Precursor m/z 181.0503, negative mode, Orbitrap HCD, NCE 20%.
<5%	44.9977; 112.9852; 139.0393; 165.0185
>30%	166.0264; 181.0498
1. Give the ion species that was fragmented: [M-H]-
2. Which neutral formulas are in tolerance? C7H12F2OS (-0.6 ppm), C9H10O4 (-1.8 ppm), C4H11ClN4O2 (+2.9 ppm)
3. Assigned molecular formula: C9H10O4
4. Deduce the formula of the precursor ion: C9H9O4-
5. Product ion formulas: 166.0264 C8H6O4-
6. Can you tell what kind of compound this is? Organooxygen compounds
7. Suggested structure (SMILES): COc1cc(O)cc(O)c1C(C)=O
8. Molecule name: 1-(2,4-Dihydroxy-6-methoxyphenyl)ethan-1-one
9. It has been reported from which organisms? Tanacetum densum, Artemisia oliveriana, Artemisia barrelieri
